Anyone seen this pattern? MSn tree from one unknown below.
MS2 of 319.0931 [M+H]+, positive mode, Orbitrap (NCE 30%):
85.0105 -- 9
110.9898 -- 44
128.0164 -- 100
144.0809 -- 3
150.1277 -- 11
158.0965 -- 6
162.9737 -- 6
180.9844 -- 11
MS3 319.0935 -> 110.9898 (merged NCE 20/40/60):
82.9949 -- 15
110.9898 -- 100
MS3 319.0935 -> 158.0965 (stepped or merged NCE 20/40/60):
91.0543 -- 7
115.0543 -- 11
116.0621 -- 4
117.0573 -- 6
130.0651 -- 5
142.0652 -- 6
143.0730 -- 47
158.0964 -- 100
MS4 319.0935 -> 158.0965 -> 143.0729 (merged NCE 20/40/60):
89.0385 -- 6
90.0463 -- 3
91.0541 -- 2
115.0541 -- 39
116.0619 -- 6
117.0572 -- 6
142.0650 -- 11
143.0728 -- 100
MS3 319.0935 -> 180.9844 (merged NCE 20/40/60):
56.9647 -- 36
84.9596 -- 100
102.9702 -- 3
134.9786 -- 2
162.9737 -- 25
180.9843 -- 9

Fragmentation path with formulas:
C16H19N2OS2+ -(C11H16N2S)-> C5H3OS+
formula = C16H18N2OS2
smiles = CCC(C)c1ccccc1NC(=S)NC(=O)c1cccs1
